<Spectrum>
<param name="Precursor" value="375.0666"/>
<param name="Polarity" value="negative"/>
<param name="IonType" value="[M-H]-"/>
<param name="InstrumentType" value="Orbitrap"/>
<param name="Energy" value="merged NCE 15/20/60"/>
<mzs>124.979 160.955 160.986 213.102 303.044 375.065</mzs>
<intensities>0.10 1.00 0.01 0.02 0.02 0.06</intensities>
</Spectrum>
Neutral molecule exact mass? 376.0745
What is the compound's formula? C19H18Cl2N2O2
Precursor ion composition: C19H17Cl2N2O2-
Q: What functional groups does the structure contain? amide; benzene ring; aryl chloride
Q: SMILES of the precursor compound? CC(Oc1ccc(Cl)cc1Cl)C(=O)NN=C1CCCc2ccccc21
